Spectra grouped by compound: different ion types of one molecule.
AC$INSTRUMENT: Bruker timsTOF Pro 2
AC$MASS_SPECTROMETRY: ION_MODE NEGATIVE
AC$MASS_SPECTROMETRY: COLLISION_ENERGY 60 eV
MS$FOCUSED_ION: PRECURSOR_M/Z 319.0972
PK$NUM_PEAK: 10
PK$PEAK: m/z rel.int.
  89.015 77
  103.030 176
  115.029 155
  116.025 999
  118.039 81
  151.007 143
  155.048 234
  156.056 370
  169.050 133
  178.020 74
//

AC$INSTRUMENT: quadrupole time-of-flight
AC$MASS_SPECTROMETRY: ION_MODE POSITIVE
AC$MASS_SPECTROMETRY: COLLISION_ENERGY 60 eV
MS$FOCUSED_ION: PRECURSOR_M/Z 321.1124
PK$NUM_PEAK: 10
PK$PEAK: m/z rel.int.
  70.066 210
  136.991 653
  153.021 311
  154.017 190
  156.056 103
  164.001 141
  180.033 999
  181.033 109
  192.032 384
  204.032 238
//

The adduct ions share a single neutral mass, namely 320.1045 from 319.0972 as [M-H]-, 320.1051 from 321.1124 as [M+H]+.
Formula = C15H17ClN4O2
Fragments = from the [M-H]- precursor, 156.056 C9H6N3-, 151.007 C7H4ClN2-, 116.025 C6H2N3-, 115.029 C7H3N2-, 103.030 C6H3N2-
Smiles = N#Cc1cnc(NC2CCN(C3CCOCC3)C2=O)c(Cl)c1
Name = 5-chloro-6-{[1-(oxan-4-yl)-2-oxopyrrolidin-3-yl]amino}pyridine-3-carbonitrile
